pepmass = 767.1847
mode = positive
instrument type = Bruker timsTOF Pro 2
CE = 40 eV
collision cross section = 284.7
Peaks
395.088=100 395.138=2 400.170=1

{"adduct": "[2M+Na]+", "formula": "C16H16ClF3N4O"}
